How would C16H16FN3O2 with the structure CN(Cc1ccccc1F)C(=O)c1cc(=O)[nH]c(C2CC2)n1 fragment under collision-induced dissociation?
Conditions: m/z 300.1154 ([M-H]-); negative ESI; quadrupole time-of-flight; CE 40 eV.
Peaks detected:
MAJOR, over 30%	134.048 [C7H6N2O-]	198.043
MODERATE, 5 to 30%	66.034	190.062 [C9H8N3O2-]	213.066	221.071	264.078 [C15H10N3O2-]	265.084 [C15H11N3O2-]	280.108 [C16H14N3O2-]	300.115 [C16H15FN3O2-]
MINOR, up to 5%	176.083 [C9H10N3O-]	185.071
